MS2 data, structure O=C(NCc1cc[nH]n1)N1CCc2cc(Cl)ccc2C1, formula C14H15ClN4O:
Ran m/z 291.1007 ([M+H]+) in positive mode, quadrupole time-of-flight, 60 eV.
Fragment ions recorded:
strong (>30%): 81.046 115.055 116.062 130.066 140.050 141.058 159.069 176.027
Ion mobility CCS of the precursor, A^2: 169.0
